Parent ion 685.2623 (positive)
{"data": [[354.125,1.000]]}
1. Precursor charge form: [2M+Na]+
2. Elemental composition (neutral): C17H21N3O2S
3. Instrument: Bruker timsTOF Pro 2
4. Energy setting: 20 eV
5. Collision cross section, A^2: 275.4
